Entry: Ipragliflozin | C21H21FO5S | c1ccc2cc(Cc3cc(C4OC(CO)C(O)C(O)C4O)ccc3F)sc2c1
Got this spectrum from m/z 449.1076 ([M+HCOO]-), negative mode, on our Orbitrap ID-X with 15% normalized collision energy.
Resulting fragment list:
44.9977	100
325.0692	4
403.1008	22
449.1063	14
